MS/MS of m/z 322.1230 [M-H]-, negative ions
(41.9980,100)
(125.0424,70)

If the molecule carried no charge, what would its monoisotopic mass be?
323.1304
Predicted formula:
C15H21N3O3S
Q: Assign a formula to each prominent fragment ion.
41.9980 CNO-
Candidate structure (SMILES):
NC(=O)C1(O)CCN(C(=O)c2scnc2C2CCCC2)CC1
Instrument:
Orbitrap ID-X
Which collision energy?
NCE 60
